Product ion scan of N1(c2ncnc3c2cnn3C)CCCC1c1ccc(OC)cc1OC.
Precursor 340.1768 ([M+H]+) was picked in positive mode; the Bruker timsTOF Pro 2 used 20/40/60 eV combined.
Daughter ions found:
133.0543=6
160.0882=3
161.0617=3
176.0845=3
187.0863=3
191.1077=5
202.1104=100
340.1781=10
